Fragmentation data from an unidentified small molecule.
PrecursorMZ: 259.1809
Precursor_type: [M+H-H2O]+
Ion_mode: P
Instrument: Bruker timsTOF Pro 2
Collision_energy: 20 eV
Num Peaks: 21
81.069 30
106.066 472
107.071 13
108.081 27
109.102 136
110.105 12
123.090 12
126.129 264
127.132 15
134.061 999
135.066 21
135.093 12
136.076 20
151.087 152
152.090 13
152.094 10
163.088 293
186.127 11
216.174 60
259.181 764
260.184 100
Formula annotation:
C16H24N2O2
Structure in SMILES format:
CC1CCC(O)(CNC(=O)c2[nH]ccc2C2CC2)CC1
